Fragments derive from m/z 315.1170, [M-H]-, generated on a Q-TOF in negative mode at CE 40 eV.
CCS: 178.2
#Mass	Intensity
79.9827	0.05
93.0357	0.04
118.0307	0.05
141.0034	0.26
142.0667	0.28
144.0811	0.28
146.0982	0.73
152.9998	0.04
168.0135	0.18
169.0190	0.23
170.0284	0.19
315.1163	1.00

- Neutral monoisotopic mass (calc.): 316.1245
- Possible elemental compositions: C17H20N2O2S (-0.9 ppm), C14H21FN2O3S (-4.5 ppm), C13H16N8S (+7.6 ppm); 51 CHNOPSFCl formulas within 10 ppm
- Proposed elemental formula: C17H20N2O2S
- Which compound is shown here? 2-[(7-methyl-1,2,3,4-tetrahydroquinolin-1-yl)methyl]benzene-1-sulfonamide
- Give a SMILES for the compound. Cc1ccc2c(c1)N(Cc1ccccc1S(N)(=O)=O)CCC2
